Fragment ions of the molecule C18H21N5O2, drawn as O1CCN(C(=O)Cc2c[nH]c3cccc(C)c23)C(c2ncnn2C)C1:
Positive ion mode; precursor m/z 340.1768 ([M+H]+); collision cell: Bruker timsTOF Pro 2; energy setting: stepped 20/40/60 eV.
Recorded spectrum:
84.056 207
86.061 123
115.055 26
142.066 21
143.073 56
144.081 999
169.109 345
172.076 203
340.177 113
